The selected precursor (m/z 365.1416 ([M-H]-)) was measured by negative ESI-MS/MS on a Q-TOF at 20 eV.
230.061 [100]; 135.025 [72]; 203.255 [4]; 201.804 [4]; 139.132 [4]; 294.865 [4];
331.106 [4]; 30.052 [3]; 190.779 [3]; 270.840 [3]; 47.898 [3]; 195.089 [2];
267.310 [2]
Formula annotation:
C20H19FN4O2
Can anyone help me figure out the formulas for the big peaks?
135.025 C8H4FO-
What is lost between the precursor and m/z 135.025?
C12H14N4O
List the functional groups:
amide, benzene ring, piperidine, pyrrolidine, furan, pyrimidine, aryl fluoride
2D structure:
Cc1cc(N2CC3C(C2)C3NC(=O)c2cc3cc(F)ccc3o2)nc(C)n1
